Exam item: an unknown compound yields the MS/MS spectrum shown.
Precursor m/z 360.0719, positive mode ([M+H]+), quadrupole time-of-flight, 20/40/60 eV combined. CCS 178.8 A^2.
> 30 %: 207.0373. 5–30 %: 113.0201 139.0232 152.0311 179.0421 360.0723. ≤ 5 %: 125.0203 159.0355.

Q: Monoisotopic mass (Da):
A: 359.0637
Q: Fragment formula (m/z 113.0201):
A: C6H3F2+
Q: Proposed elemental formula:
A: C18H12ClF2N3O
Q: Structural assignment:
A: O=C(c1ccn(-c2c(F)cccc2F)n1)N1CCc2c(Cl)cccc21
